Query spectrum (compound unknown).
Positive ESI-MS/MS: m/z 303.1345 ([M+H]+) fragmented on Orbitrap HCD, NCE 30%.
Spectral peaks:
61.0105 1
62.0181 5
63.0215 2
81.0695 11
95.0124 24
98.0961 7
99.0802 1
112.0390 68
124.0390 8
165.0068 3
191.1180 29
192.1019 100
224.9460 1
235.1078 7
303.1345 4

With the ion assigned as [M+H]+, the free molecule has mass 303.1345 - 1.0073 = 302.1272.
Entry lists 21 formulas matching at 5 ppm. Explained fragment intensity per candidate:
C16H18N2O4 +1.9 ppm, 96%
C13H19FN2O5 -1.9 ppm, 94%
C11H19ClN6O2 +4.7 ppm, 96%
Coverage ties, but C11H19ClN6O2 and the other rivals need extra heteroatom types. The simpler C16H18N2O4 is right (+1.9 ppm; RDBE 9).
Candidate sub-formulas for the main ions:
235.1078 C12H15N2O3+, loss of C4H4O
192.1019 C11H14NO2+, loss of C5H5NO2
191.1180 C11H15N2O+, loss of C5H4O3
124.0390 C6H6NO2+, loss of C10H13NO2
112.0390 C5H6NO2+, loss of C11H13NO2
98.0961 C6H12N+, loss of C10H7NO4
95.0124 C5H3O2+, loss of C11H16N2O2
81.0695 C6H9+, loss of C10H10N2O4
Best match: O=C(NC1CCCCC1NC(=O)c1ccco1)c1ccco1 [C16H18N2O4]
Isomers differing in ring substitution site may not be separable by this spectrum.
